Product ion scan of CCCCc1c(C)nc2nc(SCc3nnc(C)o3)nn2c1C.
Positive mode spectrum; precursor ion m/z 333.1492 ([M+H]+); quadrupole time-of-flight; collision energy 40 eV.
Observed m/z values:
(164.131,100)  (236.110,88)  (205.146,67)  (174.092,37)  (193.055,35)  (190.135,32)  (249.118,24)  (161.083,18)
